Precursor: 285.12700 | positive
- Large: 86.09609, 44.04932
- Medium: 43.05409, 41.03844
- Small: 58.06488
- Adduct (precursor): [M+H]+
- What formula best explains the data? C13H20N2O3S
- Which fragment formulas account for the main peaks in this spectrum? 86.09609 C5H12N+, 44.04932 C2H6N+, 43.05409 C3H7+, 41.03844 C3H5+
- Annotated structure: CCCNC(C)C(=O)Nc1c(C)csc1C(=O)OC
- Name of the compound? Articaine
- Instrument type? Orbitrap ID-X
- CE: 60% (normalized)
